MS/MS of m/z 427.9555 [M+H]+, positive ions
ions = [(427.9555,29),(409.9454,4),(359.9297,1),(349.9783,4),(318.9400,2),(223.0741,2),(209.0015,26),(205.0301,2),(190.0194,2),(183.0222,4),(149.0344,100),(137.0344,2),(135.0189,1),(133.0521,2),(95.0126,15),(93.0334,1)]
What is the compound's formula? C14H10IN3O3S. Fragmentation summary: 409.9454 C14H9IN3O2S+, 209.0015 C8H5N2O3S+, 183.0222 C7H7N2O2S+. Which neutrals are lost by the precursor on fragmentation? H2O (water) to 409.9454. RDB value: 11. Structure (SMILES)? O=C(CSc1nnc(-c2ccco2)o1)Nc1ccc(I)cc1. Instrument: Orbitrap ID-X. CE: 20% (normalized).
